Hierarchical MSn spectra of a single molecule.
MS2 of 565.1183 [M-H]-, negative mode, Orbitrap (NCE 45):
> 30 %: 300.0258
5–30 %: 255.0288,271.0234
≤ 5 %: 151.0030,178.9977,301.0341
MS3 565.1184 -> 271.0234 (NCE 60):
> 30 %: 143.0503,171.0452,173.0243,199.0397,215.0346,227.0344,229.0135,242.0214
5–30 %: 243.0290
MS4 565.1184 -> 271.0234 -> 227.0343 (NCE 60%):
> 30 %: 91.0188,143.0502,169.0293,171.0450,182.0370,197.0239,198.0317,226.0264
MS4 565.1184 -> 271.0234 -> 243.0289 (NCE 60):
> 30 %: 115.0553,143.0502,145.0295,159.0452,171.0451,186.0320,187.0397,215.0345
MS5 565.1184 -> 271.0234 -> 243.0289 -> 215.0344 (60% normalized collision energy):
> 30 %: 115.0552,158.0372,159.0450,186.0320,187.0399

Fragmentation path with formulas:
C25H25O15- -(C11H18O9)-> C14H7O6- -(CO2)-> C13H7O4-
C25H25O15- -(C11H18O9)-> C14H7O6- -(CO)-> C13H7O5- -(CO)-> C12H7O4-
Formula	C25H26O15
Smiles	O=c1c(OC2OC(CO)C(O)C2OC2OCC(O)C(O)C2O)c(-c2ccc(O)c(O)c2)oc2cc(O)cc(O)c12
Name	Quercetin 3-xylosyl-(1->2)-alpha-L-arabinofuranoside
Reported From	Persoonia gunnii, Cenarrhenes nitida, Bellendena montana and others
